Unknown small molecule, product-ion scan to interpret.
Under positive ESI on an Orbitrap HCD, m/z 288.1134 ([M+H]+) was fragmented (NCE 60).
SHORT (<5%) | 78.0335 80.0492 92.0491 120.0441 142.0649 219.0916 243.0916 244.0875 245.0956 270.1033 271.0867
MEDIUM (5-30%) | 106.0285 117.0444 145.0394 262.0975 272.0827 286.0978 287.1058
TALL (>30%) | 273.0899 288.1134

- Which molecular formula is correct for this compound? C18H13N3O
- Predicted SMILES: c1cccc2[nH]c3c(c12)CCn1c-3cc2ccncc2c1=O
- Which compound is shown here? Parvine
- Anyone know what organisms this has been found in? Sarcocephalus latifolius, Sarcocephalus pobeguinii, Nauclea parva, Nauclea orientalis
